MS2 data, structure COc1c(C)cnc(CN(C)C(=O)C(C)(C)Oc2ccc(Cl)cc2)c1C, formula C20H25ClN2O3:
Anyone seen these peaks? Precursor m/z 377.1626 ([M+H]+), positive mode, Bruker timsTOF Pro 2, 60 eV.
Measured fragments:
[77.038,22%];[91.054,12%];[93.070,30%];[111.000,16%];[120.081,51%];[129.011,13%];[136.076,23%];[141.010,11%];[148.076,38%];[150.091,27%];[163.087,15%];[179.119,100%]
Collision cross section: 184.2
